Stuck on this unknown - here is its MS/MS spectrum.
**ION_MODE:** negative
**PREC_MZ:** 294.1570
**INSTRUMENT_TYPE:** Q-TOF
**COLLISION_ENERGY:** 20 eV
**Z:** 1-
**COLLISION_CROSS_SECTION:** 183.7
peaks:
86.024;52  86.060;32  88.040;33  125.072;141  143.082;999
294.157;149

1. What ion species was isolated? [M-H]-
2. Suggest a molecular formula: C13H21N5O3
3. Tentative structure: CCc1cc(NC(=O)N2CCOC(C(=O)NC)C2)n(C)n1
